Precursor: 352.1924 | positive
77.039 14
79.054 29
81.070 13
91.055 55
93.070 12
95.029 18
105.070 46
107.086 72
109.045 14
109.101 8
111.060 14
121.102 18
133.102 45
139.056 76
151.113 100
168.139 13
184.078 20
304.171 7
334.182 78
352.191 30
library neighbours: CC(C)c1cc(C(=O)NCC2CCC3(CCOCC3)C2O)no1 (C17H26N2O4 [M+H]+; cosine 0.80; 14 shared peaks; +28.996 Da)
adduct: [M+H]+
neutral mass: 351.1846
candidate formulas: C19H26FNO4 (+1.5 ppm), C14H26F5NO3 (+5.2 ppm), C14H29N3O5S (+6.6 ppm), C14H24F3N5O2 (-8.8 ppm); 34 CHNOPSFCl formulas within 10 ppm
formula: C19H26FNO4
precursor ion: C19H27FNO4+
smiles: C1CC(CNC(=O)C(C)Oc2cccc(F)c2)C(O)C12CCOCC2
instrument: Bruker timsTOF Pro 2
collision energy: stepped 20/40/60 eV
ccs: 186.2
